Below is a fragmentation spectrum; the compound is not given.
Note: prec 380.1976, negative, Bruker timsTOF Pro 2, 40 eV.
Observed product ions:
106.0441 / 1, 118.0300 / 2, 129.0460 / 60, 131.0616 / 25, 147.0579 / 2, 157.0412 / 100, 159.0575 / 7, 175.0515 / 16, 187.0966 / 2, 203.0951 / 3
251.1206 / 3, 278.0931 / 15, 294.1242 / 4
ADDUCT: [M-H]-
FORMULA: C22H27N3O3
SMILES: COc1ccc(CN(C(=O)Cc2c[nH]c3ncccc23)C(CO)C(C)C)cc1
